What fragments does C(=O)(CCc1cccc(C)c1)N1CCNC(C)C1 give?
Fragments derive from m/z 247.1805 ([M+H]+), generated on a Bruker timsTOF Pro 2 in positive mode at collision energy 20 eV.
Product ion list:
Ion m/z	RA	label
101.1075	1.00	C5H13N2+
247.1807	0.29	C15H23N2O+
119.0859	0.17	C9H11+
190.1232	0.07	C12H16NO+
105.0702	0.04	C8H9+
230.1542	0.03	C15H20NO+
